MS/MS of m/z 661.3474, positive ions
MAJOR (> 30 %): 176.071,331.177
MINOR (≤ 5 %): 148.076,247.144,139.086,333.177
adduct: [2M+H]+
formula: C17H22N4O3
fragments: 331.177 C17H23N4O3+; 176.071 C10H10NO2+; 148.076 C9H10NO+
smiles: CCC(=O)Nc1cccc(C(=O)NC(c2nc(C)no2)C(C)C)c1
instrument: Bruker timsTOF Pro 2
collision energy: stepped 20/40/60 eV
ccs: 241.0
